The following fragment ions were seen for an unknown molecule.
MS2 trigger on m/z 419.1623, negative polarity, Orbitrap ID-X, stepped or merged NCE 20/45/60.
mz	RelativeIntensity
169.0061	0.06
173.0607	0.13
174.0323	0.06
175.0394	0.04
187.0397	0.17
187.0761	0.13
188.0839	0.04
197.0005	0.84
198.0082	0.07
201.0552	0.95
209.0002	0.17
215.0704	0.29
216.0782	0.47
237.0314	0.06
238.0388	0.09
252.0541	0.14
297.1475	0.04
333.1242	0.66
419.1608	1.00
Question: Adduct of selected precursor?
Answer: [M-H]-
Question: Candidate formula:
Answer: C23H29ClO5
Question: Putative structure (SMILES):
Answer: CC(=CCc1c(O)c(Cl)c(C)c(C=O)c1O)CCC=C(C)C1CC(=O)C(C)(C)O1
Question: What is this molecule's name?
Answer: Ascofuranone
